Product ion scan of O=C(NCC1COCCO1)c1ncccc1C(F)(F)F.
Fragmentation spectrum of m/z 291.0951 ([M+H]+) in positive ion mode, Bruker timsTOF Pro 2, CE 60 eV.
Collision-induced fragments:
68.995; 2
75.004; 4
96.025; 2
126.016; 27
146.022; 100
Ion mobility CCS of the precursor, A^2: 155.1
